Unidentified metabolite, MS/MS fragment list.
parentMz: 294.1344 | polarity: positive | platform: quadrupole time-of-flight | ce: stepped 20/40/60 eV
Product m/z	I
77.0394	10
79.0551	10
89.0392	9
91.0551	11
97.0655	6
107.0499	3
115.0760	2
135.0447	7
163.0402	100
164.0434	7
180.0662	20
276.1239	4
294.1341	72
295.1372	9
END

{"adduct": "[M+H]+", "neutral_mass": "293.1263", "precursor_ion": "C15H20NO5+", "fragments": "180.0662 C9H10NO3+; 163.0402 C9H7O3+; 135.0447 C8H7O2+; 97.0655 C6H9O+; 91.0551 C7H7+; 89.0392 C7H5+; 79.0551 C6H7+; 77.0394 C6H5+", "diagnostic_ions": "91.0551 = benzyl/tropylium; 77.0394 = phenyl", "formula": "C15H19NO5", "rdbe": "7", "groups": "carboxylic acid, amide, alcohol, benzene ring", "smiles": "O=C(O)Cc1ccc(C(=O)NC2(CCO)CCOC2)cc1"}
